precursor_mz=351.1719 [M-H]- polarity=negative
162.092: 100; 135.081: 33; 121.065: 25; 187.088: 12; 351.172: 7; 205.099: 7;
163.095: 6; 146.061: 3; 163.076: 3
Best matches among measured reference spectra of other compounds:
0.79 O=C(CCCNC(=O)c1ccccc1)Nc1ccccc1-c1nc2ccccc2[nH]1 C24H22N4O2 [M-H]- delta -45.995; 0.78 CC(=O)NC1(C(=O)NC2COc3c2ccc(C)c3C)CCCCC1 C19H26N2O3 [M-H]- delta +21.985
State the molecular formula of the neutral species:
C21H24N2O3
Assigned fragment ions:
205.099 C11H13N2O2-; 187.088 C11H11N2O-; 162.092 C10H12NO-; 135.081 C9H11O-; 121.065 C8H9O-
Any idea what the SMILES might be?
Cc1ccc2c(c1C)OCC2NC(=O)c1cc2c([nH]c1=O)CCCCC2
Instrument:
Bruker timsTOF Pro 2
Which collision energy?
40 eV
Collision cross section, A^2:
198.6
